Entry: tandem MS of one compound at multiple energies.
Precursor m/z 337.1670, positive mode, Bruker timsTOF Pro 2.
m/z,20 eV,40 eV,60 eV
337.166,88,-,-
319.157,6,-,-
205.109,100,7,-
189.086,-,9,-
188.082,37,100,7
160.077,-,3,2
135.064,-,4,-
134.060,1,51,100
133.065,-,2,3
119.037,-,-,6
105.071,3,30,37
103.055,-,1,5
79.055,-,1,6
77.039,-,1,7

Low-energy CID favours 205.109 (C10H13N4O+), whereas high-energy CID favours 134.060 (C8H8NO+).
{"adduct": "[M+H]+", "fragments": "205.109 C10H13N4O+, 188.082 C10H10N3O+, 134.060 C8H8NO+, 105.071 C8H9+", "formula": "C19H20N4O2", "smiles": "COc1ccc(-c2nc(CNC(=O)Cc3ccccc3C)n[nH]2)cc1"}
